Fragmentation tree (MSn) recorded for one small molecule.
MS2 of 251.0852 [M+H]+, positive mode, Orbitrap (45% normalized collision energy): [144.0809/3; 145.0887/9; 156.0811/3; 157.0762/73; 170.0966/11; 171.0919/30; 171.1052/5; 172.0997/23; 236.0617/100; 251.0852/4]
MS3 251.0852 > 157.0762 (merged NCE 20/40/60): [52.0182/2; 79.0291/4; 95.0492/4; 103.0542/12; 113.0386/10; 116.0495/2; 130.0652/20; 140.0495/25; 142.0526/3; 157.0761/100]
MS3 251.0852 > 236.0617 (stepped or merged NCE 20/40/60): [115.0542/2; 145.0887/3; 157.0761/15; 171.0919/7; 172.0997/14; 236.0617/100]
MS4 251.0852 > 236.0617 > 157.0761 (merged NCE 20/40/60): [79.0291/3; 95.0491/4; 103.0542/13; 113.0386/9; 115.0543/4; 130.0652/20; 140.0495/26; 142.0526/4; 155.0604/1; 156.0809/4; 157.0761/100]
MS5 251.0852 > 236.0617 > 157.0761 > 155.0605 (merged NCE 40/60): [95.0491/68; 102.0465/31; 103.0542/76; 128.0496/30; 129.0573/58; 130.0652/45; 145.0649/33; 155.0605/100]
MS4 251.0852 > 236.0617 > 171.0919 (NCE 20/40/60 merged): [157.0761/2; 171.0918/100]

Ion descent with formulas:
C12H15N2O2S+ -(CH3)-> C11H12N2O2S+
- What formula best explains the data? C12H14N2O2S
- What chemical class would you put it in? Benzenoids > Naphthalenes > Naphthalene sulfonic acids and derivatives
- Give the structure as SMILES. N(C)(C)c1cccc2c(S(N)(=O)=O)cccc12
- Annotated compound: Dansylamide
